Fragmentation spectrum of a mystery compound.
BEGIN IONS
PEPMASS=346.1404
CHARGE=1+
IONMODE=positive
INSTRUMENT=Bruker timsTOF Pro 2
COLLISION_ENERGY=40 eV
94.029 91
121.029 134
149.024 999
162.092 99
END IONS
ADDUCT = [M+H]+
NEUTRAL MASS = 345.1325
FORMULA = C17H19N3O5
RDBE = 10
GROUPS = amide, benzene ring, morpholine
SMILES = c1cc(C(=O)N2CCOC(c3nnc(C(C)C)o3)C2)cc2c1OCO2
